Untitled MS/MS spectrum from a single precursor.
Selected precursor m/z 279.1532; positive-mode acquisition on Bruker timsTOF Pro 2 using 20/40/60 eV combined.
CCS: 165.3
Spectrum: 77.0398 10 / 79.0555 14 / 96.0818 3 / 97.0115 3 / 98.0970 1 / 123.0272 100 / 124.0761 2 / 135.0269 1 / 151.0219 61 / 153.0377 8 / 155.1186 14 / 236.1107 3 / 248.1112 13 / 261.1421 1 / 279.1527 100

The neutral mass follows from [M+H]+ as 279.1532 - 1.0073 = 278.1459 Da.
Only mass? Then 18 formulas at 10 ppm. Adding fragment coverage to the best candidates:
C12H23FN2O2S -1.8 ppm, 21%
C15H22N2OS +2.3 ppm, 90%
C14H24ClFO2 +3.7 ppm, 11%
C12H20F2N2O3 +6.2 ppm, 26%
C8H19FN8S +7.8 ppm, 52%
In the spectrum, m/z 151.0219 is attributed to C8H7OS+ from C15H22N2OS, which C8H19FN8S cannot reproduce.
Consensus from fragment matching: C15H22N2OS (+2.3 ppm error, RDBE 6).
Fragment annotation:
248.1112 C14H18NOS+, loss of methylamine (CH5N)
155.1186 C8H15N2O+, loss of C7H8S
153.0377 C8H9OS+, loss of C7H14N2
151.0219 C8H7OS+, loss of C7H16N2
123.0272 C7H7S+, loss of C8H16N2O
79.0555 C6H7+, loss of C9H16N2OS
77.0398 C6H5+, loss of C9H18N2OS
Candidate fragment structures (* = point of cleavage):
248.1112 *CC1CCCN(C(=O)c2sccc2C2CC2)C1
155.1186 *C(=O)N1CCCC(CNC)C1
153.0377 *C(=O)c1sccc1C1CC1
151.0219 *C(=O)c1sccc1C1CC1
Identified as {[1-(3-cyclopropylthiophene-2-carbonyl)piperidin-3-yl]methyl}(methyl)amine (C15H22N2OS); SMILES: CNCC1CCCN(C(=O)c2sccc2C2CC2)C1
